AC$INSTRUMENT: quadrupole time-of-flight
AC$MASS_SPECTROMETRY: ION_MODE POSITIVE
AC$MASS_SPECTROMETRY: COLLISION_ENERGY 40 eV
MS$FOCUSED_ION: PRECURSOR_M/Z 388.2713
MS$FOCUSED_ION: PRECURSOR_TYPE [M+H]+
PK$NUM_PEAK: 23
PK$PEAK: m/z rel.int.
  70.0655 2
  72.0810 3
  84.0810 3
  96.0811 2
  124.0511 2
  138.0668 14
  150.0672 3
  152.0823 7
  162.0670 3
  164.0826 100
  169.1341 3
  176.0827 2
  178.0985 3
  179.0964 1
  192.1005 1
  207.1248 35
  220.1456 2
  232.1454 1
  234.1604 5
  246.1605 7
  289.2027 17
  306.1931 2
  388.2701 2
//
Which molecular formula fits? C21H33N5O2
Please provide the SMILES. O=C(CN1CCCN(c2cncc(OCC3CCCC3)n2)CC1)N1CCCC1
